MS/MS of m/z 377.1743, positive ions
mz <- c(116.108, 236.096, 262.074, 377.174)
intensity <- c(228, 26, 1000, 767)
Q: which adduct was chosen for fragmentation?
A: [M+H]+
Q: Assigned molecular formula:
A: C19H25ClN4O2
Q: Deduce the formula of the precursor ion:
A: C19H26ClN4O2+
Q: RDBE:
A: 9
Q: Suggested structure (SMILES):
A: CC(C)c1c(NC(=O)N2CCCC2(C)CO)cnn1-c1ccccc1Cl
Q: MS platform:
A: Bruker timsTOF Pro 2
Q: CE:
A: 20 eV
Q: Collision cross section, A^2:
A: 190.1
